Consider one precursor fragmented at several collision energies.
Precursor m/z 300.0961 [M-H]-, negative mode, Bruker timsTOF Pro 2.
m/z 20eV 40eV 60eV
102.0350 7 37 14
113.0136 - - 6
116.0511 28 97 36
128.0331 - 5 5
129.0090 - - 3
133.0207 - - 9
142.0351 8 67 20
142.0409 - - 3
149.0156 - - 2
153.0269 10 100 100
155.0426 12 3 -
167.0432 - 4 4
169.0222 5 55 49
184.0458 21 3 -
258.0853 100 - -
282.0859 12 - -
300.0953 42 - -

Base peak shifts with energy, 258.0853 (C14H10F2N3-) first, then 153.0269 (C7H3F2N2-) at the top of the ramp.
1. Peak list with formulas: 282.0859 C16H10F2N3-; 258.0853 C14H10F2N3-; 184.0458 C8H6F2N2O-; 169.0222 C7H3F2N2O-; 155.0426 C7H5F2N2-; 153.0269 C7H3F2N2-; 142.0351 C6H4F2N2-; 116.0511 C8H6N-
2. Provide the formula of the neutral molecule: C16H13F2N3O
3. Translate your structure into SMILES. CC(=O)Nc1cc(F)c(F)cc1NCc1ccccc1C#N
